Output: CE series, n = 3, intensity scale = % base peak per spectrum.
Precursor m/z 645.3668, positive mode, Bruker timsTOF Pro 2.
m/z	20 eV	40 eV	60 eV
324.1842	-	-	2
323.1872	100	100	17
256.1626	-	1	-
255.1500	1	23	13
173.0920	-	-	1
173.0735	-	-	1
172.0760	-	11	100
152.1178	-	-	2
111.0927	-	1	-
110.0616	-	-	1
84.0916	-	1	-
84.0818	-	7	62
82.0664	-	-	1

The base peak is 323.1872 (C19H23N4O+) when the collision energy is low and 172.0760 (C11H10NO+) when it is high.
ADDUCT	[2M+H]+
FRAGMENTS	323.1872 C19H23N4O+, 255.1500 C16H19N2O+, 172.0760 C11H10NO+, 84.0818 C5H10N+
FORMULA	C19H22N4O
SMILES	c1cn(C2CCCN(C(=O)c3c[nH]c4c(CC)cccc34)C2)cn1
NAME	7-ethyl-3-[3-(1H-imidazol-1-yl)piperidine-1-carbonyl]-1H-indole
